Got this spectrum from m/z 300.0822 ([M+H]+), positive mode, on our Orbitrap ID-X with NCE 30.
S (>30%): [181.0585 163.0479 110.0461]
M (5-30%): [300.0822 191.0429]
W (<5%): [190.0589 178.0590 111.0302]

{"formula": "C10H8F3N7O", "smiles": "FC(F)(F)Cn1ccc(Cc2nc(-c3ncn[nH]3)no2)n1"}
